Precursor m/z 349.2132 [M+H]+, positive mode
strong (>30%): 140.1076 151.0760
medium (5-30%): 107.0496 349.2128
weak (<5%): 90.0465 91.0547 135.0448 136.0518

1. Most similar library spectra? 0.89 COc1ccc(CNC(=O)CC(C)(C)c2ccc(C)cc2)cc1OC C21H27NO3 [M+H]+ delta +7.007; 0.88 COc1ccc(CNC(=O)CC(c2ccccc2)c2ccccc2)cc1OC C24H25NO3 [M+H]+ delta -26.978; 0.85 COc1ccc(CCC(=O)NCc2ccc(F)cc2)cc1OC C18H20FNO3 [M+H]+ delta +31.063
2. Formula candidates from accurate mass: C12H25F5N6 (-0.5 ppm), C19H28N2O4 (+2.9 ppm), C19H29ClN4 (-6.2 ppm), C12H25FN8O3 (+7.3 ppm); 31 CHNOPSFCl formulas within 10 ppm
3. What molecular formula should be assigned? C19H28N2O4
4. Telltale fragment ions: 107.0496 = hydroxybenzyl, 91.0547 = benzyl/tropylium
5. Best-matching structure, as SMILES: C(=O)(C(C)N1CC(O)(C2CC2)C1)N(C)Cc1ccc(OC)c(OC)c1
6. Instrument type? Bruker timsTOF Pro 2
7. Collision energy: 20/40/60 eV combined
8. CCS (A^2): 182.0
